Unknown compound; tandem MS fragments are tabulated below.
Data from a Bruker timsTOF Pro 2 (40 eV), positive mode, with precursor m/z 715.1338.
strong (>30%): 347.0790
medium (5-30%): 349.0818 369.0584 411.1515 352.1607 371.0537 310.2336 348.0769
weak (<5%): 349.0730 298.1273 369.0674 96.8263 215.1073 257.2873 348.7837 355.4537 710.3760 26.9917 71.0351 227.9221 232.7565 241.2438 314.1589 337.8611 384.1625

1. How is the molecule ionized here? [2M+Na]+
2. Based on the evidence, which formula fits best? C17H15ClN2O4
3. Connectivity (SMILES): O=C1OC2(CCCC2)C(=O)N1Cc1ncc(-c2cccc(Cl)c2)o1
